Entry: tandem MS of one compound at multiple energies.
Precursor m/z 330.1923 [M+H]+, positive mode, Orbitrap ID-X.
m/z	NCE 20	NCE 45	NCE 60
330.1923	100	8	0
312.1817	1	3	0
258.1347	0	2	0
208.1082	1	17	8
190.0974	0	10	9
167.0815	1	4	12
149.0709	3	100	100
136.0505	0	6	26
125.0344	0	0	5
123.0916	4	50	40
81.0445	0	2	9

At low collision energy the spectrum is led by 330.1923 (C17H24N5O2+); at high energy, 149.0709 (C8H9N2O+) takes over.
1. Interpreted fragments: 208.1082 C10H14N3O2+, 190.0974 C10H12N3O+, 149.0709 C8H9N2O+, 136.0505 C6H6N3O+, 123.0916 C7H11N2+
2. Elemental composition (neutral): C17H23N5O2
3. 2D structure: Cn1nc(C2CCCOC2)cc1NC(=O)c1cnc2n1CCCC2
